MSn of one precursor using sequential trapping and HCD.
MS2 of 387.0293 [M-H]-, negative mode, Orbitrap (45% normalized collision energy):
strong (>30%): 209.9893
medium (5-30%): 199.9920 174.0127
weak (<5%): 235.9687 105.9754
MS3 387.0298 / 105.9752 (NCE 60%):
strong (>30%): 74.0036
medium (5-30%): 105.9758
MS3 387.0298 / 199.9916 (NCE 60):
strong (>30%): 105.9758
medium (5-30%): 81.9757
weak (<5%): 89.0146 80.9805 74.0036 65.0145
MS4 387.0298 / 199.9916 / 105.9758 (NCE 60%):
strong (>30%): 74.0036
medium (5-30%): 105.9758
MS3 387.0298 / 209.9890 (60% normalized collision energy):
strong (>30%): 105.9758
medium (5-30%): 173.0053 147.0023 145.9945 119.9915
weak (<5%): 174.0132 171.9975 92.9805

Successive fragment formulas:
C15H11ClF3N4OS-, minus C6H9ClF3N gives C9H2N3OS-
C15H11ClF3N4OS-, minus C7H6F3NO gives C8H5ClN3S-
Question: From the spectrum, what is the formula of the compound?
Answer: C15H12ClF3N4OS
Question: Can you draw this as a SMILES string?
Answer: O=C(Nc1cnc(-c2ccc(Cl)s2)nc1)N1CC2CC2(C(F)(F)F)C1
